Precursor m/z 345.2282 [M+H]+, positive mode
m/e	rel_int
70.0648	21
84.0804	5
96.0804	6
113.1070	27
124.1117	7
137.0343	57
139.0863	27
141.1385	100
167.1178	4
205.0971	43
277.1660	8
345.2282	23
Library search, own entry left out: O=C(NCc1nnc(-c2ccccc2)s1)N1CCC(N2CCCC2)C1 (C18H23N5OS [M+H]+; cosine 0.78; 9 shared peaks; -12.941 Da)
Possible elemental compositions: C19H28N4O2 (-0.9 ppm), C12H28N10S (-2.9 ppm), C16H29FN4O3 (-4.2 ppm); 13 CHNOPSFCl formulas within 5 ppm
Formula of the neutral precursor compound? C19H28N4O2
Q: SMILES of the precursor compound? O=C(Nc1ccc(OC2CCCC2)nc1)N1CCC(N2CCCC2)C1
Name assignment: N-[6-(cyclopentyloxy)pyridin-3-yl]-[1,3'-bipyrrolidine]-1'-carboxamide
Which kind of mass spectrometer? Orbitrap ID-X
Collision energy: merged NCE 15/20/60
